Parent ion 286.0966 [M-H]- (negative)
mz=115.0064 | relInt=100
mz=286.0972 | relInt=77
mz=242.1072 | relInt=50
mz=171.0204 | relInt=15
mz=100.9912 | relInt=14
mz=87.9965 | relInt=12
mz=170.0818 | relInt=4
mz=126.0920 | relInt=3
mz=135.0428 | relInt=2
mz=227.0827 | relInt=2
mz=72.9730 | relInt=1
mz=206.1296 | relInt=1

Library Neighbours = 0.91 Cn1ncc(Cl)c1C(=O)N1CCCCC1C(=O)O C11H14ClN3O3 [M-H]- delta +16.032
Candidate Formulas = C12H18ClN3O3 (+0.7 ppm), C11H18N3O4P (+1.3 ppm), C10H14FN5O4 (+3.1 ppm), C10H23ClNO4P (-5.0 ppm); 30 CHNOPSFCl formulas within 10 ppm
Formula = C12H18ClN3O3
Precursor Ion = C12H17ClN3O3-
Rdbe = 5
Smiles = CC(C)CC(C(=O)O)N(C)C(=O)c1c(Cl)cnn1C
Instrument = Bruker timsTOF Pro 2
Collision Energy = 20 eV
Ccs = 162.4
